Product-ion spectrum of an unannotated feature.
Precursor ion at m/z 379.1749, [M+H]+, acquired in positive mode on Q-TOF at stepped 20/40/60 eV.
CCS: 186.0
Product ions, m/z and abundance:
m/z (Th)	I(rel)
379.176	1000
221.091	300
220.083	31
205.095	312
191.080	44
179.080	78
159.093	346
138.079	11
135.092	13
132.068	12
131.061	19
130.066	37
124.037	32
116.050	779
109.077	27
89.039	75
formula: C19H21F3N4O
smiles: Cc1nn(CC(F)(F)F)c(C)c1C1COCCN1Cc1cccc(C#N)c1
